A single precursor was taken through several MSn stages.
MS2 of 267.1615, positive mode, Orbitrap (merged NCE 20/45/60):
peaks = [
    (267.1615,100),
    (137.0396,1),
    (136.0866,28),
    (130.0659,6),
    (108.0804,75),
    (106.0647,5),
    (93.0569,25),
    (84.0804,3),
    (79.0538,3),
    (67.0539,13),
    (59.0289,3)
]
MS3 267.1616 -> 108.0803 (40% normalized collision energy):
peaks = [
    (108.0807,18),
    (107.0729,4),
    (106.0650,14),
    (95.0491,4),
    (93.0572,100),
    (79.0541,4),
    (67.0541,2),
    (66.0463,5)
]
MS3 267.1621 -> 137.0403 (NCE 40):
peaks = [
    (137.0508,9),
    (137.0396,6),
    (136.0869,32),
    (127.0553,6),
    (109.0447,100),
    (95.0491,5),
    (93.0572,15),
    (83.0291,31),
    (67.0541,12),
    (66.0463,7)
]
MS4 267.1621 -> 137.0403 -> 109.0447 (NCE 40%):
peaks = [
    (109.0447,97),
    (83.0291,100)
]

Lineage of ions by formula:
C13H20FN4O+ -(C6H10FN3O)-> C7H10N+
C13H20FN4O+ -(C5H14N4)-> C8H6FO+ -(CO)-> C7H6F+
Precursor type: [M+H]+
Formula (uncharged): C13H19FN4O
Candidate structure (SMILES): Cn1nnc2c1CC(C(=O)N1CCCC1CF)CC2
